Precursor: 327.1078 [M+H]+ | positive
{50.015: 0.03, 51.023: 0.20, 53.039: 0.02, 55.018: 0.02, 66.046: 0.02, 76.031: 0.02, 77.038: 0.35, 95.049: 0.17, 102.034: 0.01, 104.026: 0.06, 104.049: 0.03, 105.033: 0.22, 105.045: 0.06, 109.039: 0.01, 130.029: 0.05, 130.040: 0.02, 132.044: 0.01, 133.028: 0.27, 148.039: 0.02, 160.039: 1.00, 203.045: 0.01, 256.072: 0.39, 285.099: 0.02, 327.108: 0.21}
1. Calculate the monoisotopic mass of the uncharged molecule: 326.1015
2. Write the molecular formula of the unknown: C16H14N4O4
3. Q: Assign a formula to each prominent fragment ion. 256.072 C13H10N3O3+, 160.039 C9H6NO2+, 133.028 C8H5O2+, 130.029 C8H4NO+, 105.045 C6H5N2+, 105.033 C7H5O+, 104.026 C7H4O+, 77.038 C6H5+
4. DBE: 12
5. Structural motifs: amide; imide; benzene ring
6. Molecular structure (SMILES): CC(=O)N1CC(c2nc(CN3C(=O)c4ccccc4C3=O)no2)C1
7. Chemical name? 2-((5-(1-acetylazetidin-3-yl)-1,2,4-oxadiazol-3-yl)methyl)isoindoline-1,3-dione
8. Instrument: Orbitrap ID-X, MSn scans merged into one pseudo-MS2
9. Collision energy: NCE 20/30/40/60 merged
